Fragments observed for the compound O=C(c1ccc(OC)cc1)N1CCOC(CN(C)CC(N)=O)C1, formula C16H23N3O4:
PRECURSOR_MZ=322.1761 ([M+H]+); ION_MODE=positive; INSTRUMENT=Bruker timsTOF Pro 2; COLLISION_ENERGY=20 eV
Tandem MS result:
127.0866: 2 / 135.0447: 93 / 234.1131: 23 / 277.1548: 21 / 322.1769: 100
